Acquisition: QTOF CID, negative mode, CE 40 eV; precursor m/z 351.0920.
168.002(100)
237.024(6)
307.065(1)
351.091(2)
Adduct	[M-H]-
Neutral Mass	352.0990
Candidate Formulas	C9H20Cl2F2N6O2 (0.0 ppm), C17H18ClFN2O3 (+0.8 ppm), C10H20N6O4S2 (+1.5 ppm), C12H18ClF5N2O2 (+4.5 ppm); 106 CHNOPSFCl formulas within 10 ppm
Formula	C17H18ClFN2O3
Smiles	[nH]1c(C(=O)NC2CC(O)C23CCOCC3)c(Cl)c2cc(F)ccc12
